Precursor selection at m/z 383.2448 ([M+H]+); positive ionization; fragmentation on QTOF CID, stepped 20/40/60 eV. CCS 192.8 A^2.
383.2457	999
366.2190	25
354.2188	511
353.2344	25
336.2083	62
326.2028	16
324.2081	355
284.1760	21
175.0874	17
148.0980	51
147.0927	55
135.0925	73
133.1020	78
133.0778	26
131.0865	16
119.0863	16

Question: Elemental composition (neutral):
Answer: C22H30N4O2
Question: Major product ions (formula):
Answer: 354.2188 C21H28N3O2+; 336.2083 C21H26N3O+; 324.2081 C20H26N3O+; 135.0925 C8H11N2+; 133.1020 C10H13+
Question: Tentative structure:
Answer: C1CC2(CCO1)NCCc1c2ncn1CC(=O)NCCc1c(C)cccc1C
Question: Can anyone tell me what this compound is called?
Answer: N-[2-(2,6-dimethylphenyl)ethyl]-2-{1,5,6,7-tetrahydrospiro[imidazo[4,5-c]pyridine-4,4'-oxan]-1-yl}acetamide
